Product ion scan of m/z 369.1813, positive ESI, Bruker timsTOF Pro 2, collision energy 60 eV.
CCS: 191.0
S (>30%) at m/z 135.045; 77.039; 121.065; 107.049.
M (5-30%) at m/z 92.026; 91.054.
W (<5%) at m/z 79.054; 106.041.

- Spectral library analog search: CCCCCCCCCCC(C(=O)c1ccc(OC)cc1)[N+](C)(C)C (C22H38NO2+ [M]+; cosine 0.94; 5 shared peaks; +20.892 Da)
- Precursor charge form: [M+H]+
- Neutral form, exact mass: 368.1736
- Neutral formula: C21H24N2O4
- What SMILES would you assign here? COc1ccc(CC(=O)N2CCN(C(=O)c3ccc(OC)cc3)CC2)cc1
